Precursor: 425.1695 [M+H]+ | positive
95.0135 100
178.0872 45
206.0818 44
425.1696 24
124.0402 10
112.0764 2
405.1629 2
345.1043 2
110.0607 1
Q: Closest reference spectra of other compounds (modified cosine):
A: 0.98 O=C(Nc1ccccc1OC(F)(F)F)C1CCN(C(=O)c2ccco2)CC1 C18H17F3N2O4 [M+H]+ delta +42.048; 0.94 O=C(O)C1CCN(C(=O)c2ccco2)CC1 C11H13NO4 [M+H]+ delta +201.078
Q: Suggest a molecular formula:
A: C21H23F3N2O4
Q: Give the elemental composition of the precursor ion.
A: C21H24F3N2O4+
Q: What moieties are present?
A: amide; benzene ring; piperidine; furan; trifluoromethyl
Q: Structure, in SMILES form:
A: CCCOc1ccc(C(F)(F)F)cc1NC(=O)C1CCN(C(=O)c2ccco2)CC1
Q: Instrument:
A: Bruker timsTOF Pro 2
Q: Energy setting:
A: stepped 20/40/60 eV
Q: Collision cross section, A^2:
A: 200.8
